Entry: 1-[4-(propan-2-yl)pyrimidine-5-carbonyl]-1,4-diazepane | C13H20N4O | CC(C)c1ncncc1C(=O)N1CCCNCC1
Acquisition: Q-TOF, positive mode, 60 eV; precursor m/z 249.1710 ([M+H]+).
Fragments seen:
big peaks (> 30 %): m/z 77.040,104.051 [C7H6N+],119.061 [C7H7N2+],121.077 [C7H9N2+],131.061 [C8H7N2+]
mid-size peaks (5–30 %): m/z 78.035 [C5H4N+],79.030 [C4H3N2+],80.050 [C5H6N+],92.050 [C6H6N+],93.046 [C5H5N2+],93.058 [C6H7N+],94.066 [C6H8N+],95.061 [C5H7N2+],105.046 [C6H5N2+],134.049 [C7H6N2O+],149.072 [C8H9N2O+]
